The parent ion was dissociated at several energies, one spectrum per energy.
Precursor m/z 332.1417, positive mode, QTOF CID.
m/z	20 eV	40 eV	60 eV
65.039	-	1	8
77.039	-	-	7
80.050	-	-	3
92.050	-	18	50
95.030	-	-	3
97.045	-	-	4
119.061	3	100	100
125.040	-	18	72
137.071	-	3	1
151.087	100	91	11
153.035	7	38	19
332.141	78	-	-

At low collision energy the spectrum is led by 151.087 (C8H11N2O+); at high energy, 119.061 (C7H7N2+) takes over.
1. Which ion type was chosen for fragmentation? [M+H]+
2. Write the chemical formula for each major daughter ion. 153.035 C8H6FO2+; 151.087 C8H11N2O+; 125.040 C7H6FO+; 119.061 C7H7N2+
3. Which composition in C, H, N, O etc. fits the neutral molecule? C17H18FN3O3
4. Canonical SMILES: COCc1ncc2c(n1)CCN(Cc1ccc(C(=O)O)cc1F)C2
5. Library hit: 3-fluoro-4-{[2-(methoxymethyl)-5H,6H,7H,8H-pyrido[4,3-d]pyrimidin-6-yl]methyl}benzoic acid
